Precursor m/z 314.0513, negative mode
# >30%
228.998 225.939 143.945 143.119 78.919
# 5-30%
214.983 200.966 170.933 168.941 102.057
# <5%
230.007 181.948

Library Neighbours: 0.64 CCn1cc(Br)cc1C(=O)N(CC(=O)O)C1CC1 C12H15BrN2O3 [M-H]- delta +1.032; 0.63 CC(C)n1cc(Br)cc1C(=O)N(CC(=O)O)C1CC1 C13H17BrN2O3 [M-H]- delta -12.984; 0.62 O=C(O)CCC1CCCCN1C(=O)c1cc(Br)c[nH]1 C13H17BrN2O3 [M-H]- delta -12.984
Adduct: [M-H]-
Formula: C12H18BrN3O2
Fragments: 228.998 C8H10BrN2O-; 143.945 C4H3BrN-; 78.919 Br-
Diagnostic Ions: 78.919 = bromide
Smiles: CCN(CC(=O)NC(C)C)C(=O)c1cc(Br)c[nH]1
Instrument: Bruker timsTOF Pro 2
Collision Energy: 40 eV
Ccs: 163.5
